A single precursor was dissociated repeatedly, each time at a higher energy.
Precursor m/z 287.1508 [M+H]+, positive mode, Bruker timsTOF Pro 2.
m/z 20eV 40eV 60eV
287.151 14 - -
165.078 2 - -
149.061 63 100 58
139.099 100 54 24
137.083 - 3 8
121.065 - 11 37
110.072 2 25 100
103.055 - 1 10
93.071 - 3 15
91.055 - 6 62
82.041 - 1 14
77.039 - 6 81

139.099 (C6H11N4+) dominates at low energy and 110.072 (C5H8N3+) at high energy.
1. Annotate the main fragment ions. 149.061 C9H9O2+, 139.099 C6H11N4+, 121.065 C8H9O+, 110.072 C5H8N3+, 103.055 C8H7+, 93.071 C7H9+, 91.055 C7H7+, 82.041 C3H4N3+
2. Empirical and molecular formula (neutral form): C15H18N4O2
3. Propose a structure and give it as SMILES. Cc1ccc(C(=O)N2CCC(c3nnc[nH]3)C2)c(O)c1C
4. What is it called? 2,3-dimethyl-6-[3-(4H-1,2,4-triazol-3-yl)pyrrolidine-1-carbonyl]phenol
